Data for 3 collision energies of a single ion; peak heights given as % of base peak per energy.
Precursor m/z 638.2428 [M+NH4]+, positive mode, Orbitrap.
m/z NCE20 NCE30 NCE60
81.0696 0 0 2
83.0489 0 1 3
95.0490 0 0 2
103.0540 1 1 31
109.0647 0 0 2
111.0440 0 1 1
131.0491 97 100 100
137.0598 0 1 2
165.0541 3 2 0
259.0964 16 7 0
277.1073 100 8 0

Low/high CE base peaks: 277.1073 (C15H17O5+) / 131.0491 (C9H7O+).
fragments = 277.1073 C15H17O5+, 259.0964 C15H15O4+, 131.0491 C9H7O+, 103.0540 C8H7+
formula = C30H36O14
smiles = CC1=CC(=O)C2(OC3OC(C)C(O)C(O)C3OC(=O)C=Cc3ccccc3)C=COC(OC3OC(CO)C(O)C(O)C3O)C12
